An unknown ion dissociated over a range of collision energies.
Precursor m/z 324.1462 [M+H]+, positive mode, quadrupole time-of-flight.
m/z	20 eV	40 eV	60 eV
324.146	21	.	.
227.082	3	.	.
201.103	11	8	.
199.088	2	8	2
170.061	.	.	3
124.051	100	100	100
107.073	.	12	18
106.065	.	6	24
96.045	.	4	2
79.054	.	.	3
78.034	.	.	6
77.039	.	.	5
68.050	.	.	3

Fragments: 201.103 C12H13N2O+, 124.051 C5H6N3O+, 107.073 C7H9N+, 106.065 C7H8N+
Formula: C17H17N5O2
Smiles: CN(C(=O)c1cnn(C)c1N)c1ccc(Oc2ccccn2)cc1
